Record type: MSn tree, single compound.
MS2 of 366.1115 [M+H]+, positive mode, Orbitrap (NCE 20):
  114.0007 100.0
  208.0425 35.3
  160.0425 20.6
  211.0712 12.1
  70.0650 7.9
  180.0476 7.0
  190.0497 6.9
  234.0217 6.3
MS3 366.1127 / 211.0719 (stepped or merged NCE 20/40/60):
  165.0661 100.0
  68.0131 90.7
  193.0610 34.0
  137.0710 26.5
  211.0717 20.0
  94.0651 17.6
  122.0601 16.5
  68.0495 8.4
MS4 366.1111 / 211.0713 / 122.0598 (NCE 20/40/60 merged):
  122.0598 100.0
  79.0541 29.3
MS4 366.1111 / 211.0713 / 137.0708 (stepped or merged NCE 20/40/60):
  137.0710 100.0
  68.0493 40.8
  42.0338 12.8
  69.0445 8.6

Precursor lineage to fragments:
C16H20N3O5S+, minus C7H9NOS gives C9H11N2O4+, minus C2H3NO3 gives C7H8NO+
C16H20N3O5S+, minus C7H9NOS gives C9H11N2O4+, minus C2H2O3 gives C7H9N2O+
Write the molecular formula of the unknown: C16H19N3O5S. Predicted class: Beta lactams. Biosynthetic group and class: Amino acids and Peptides; β-lactams; Penicillins. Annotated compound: amoxicillin. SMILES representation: CC1(C)SC2C(NC(=O)C(N)c3ccc(O)cc3)C(=O)N2C1C(=O)O. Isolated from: Podophyllum peltatum, Arundo donax.
